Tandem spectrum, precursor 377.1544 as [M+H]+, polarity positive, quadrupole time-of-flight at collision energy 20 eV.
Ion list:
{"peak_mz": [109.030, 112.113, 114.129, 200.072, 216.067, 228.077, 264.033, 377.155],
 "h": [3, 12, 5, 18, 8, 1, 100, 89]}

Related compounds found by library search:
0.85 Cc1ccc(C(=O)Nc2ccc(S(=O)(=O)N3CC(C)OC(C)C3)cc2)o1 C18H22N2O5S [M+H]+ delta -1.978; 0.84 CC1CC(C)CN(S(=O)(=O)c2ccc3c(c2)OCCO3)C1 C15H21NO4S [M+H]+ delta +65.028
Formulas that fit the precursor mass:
C10H29N6O3PS2 (-2.4 ppm), C19H24N2O4S (+3.8 ppm), C15H30ClFO5S (-4.1 ppm), C19H25ClN4S (-4.6 ppm), C14H25ClN6O2S (+6.1 ppm); 111 CHNOPSFCl formulas within 10 ppm
Neutral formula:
C19H24N2O4S
Key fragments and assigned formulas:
264.033 C12H10NO4S+; 200.072 C12H10NO2+; 114.129 C7H16N+; 112.113 C7H14N+; 109.030 C6H5O2+
What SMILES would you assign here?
Cc1ccoc1C(=O)Nc1ccc(S(=O)(=O)N2CC(C)CC(C)C2)cc1
